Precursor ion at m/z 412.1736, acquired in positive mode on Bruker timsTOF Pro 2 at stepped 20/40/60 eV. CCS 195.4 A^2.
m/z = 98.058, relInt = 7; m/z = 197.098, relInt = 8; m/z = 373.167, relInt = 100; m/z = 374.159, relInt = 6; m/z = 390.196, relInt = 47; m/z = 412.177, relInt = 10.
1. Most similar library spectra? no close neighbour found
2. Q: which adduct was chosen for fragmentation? [M+Na]+
3. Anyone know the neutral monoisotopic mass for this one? 389.1852
4. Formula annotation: C22H23N5O2
5. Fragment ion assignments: 373.167 C22H21N4O2+
6. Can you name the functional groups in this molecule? amide; aniline nitrogen; benzene ring; pyrrolidine; pyrazole
7. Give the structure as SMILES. NC(=O)c1ccc(N2CCCC2)c(NC(=O)c2ccc(Cn3cccn3)cc2)c1
8. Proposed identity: 3-{4-[(1H-pyrazol-1-yl)methyl]benzamido}-4-(pyrrolidin-1-yl)benzamide
